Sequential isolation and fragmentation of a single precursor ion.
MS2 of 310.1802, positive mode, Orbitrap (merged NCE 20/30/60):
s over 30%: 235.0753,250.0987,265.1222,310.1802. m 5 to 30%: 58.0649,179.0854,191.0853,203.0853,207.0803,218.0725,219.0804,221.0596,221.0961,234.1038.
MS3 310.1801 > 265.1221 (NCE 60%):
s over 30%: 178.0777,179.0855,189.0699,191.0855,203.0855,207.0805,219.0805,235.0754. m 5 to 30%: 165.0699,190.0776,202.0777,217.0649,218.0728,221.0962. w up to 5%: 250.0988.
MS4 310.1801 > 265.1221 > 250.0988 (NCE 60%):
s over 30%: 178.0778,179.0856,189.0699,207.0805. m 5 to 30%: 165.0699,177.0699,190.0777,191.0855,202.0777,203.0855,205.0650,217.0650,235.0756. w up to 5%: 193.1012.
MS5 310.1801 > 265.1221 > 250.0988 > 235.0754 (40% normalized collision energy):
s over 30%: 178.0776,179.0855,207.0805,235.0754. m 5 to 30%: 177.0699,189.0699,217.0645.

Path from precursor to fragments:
C20H24NO2+ -(C2H7N)-> C18H17O2+ -(CH3)-> C17H14O2+ -(CH3)-> C16H11O2+
{"adduct": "[M+H]+", "formula": "C20H23NO2", "class": "6,6a-secoaporphines", "smiles": "CN(C)CCc1cc(OC)c(OC)c2c1ccc1ccccc12", "name": "Atherosperminine"}
